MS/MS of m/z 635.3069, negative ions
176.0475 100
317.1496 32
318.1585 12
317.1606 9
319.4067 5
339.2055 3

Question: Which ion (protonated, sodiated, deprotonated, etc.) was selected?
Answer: [2M-H]-
Question: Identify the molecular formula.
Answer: C17H22N2O4
Question: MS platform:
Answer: Bruker timsTOF Pro 2
Question: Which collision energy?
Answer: stepped 20/40/60 eV
Question: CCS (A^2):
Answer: 247.2
